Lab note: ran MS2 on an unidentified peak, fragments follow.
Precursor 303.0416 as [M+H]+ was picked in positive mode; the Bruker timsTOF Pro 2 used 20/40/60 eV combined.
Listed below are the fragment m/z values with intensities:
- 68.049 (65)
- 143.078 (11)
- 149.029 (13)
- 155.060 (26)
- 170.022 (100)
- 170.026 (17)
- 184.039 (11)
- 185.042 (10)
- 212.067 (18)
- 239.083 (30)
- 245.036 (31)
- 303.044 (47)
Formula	C12H9F3N2O2S
Smiles	C#CCN(C)S(=O)(=O)c1ccc(C(F)(F)F)cc1C#N
Name	2-cyano-N-methyl-N-(prop-2-yn-1-yl)-4-(trifluoromethyl)benzene-1-sulfonamide
